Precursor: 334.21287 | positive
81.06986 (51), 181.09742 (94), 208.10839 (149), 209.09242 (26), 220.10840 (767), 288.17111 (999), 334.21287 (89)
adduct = [M+H]+
formula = C18H27N3O3
precursor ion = C18H28N3O3+
fragments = 288.17111 C16H22N3O2+, 220.10840 C11H14N3O2+, 208.10839 C10H14N3O2+, 81.06986 C6H9+
smiles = CCOC1(C)CCN(C(=O)c2cc(N3CCOCC3)ccn2)CC1
instrument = Orbitrap ID-X
collision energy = NCE 30
